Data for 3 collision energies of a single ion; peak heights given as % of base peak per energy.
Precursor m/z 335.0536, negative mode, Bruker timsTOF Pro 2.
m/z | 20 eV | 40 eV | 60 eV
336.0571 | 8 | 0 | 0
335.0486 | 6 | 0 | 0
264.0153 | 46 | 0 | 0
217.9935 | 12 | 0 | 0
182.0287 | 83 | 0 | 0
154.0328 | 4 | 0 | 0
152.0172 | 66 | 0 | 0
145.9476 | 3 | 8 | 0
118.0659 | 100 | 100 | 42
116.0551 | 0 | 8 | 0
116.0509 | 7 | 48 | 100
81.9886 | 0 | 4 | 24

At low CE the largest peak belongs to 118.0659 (C8H8N-); by high CE, 116.0509 (C8H6N-) is largest.
{"adduct": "[M-H]-", "fragments": "264.0153 C12H10NO2S2-; 217.9935 C7H8NO3S2-; 182.0287 C8H8NO2S-; 152.0172 C7H6NOS-; 118.0659 C8H8N-; 116.0509 C8H6N-; 81.9886 C4H2S-", "formula": "C15H16N2O3S2", "smiles": "CC(=O)NCc1ccc(S(=O)(=O)N2CCc3ccccc32)s1"}
